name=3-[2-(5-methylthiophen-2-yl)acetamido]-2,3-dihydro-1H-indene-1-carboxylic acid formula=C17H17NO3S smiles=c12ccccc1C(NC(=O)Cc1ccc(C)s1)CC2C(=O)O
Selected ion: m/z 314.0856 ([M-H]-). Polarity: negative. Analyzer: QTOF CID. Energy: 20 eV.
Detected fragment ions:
314.0869:10.0 (C17H16NO3S-); 270.0964:100.0 (C16H16NOS-); 154.0328:6.7 (C7H8NOS-); 153.0256:2.9 (C7H7NOS-); 130.0656:5.2 (C9H8N-); 115.0549:4.5 (C9H7-); 111.0274:48.6 (C6H7S-)
CCS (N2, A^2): 246.1
